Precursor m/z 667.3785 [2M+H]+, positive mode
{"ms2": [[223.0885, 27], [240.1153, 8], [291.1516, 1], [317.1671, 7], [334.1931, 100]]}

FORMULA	C18H24FN3O2
INSTRUMENT	Bruker timsTOF Pro 2
COLLISION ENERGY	40 eV
CCS	259.8
